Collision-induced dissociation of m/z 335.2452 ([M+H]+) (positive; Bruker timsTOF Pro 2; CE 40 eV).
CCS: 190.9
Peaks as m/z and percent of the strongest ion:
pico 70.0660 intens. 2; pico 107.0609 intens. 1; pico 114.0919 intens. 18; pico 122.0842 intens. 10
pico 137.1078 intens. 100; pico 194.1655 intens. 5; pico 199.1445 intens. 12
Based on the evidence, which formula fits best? C18H30N4O2
Inferred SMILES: C(C)(C)(C)c1cc(CN(C)C2CCN(C3CCOCC3)C2=O)n[nH]1
